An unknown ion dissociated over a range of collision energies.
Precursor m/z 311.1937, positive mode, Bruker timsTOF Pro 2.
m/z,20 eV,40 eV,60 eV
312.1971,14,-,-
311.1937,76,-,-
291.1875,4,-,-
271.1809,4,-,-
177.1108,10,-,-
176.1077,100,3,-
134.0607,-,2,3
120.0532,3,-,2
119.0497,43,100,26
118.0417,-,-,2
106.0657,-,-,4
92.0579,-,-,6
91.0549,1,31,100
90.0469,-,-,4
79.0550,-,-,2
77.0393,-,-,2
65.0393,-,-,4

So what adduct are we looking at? [M+H]+. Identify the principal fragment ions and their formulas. 176.1077 C11H14NO+, 119.0497 C8H7O+. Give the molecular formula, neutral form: C17H24F2N2O. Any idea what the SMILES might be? CCCNC(=O)c1cccc(CNC2CC(CF)(CF)C2)c1.
